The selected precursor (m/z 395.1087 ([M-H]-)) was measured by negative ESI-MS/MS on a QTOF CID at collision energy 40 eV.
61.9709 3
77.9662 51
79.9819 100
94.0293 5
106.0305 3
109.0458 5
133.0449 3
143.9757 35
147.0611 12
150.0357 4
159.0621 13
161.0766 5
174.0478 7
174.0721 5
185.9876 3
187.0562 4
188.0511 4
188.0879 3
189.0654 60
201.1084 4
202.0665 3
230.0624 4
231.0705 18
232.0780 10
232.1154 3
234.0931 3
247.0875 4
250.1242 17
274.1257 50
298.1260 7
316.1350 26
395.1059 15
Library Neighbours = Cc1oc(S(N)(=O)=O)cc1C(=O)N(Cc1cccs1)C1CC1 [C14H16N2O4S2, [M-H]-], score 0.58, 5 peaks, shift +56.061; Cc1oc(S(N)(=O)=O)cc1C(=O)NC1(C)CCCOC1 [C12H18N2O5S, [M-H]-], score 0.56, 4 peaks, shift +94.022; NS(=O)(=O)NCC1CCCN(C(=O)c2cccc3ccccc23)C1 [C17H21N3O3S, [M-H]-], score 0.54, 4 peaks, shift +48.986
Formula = C18H21FN2O5S
Fragments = 316.1350 C18H19FNO3-; 274.1257 C16H17FNO2-; 143.9757 C4H2NO3S-; 79.9819 H2NO2S-; 77.9662 NO2S-
Groups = amide; sulfonamide; benzene ring; furan; aryl fluoride
Smiles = Cc1oc(S(N)(=O)=O)cc1C(=O)N(Cc1cccc(F)c1)CC1CCCO1
Name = N-[(3-fluorophenyl)methyl]-2-methyl-N-[(oxolan-2-yl)methyl]-5-sulfamoylfuran-3-carboxamide
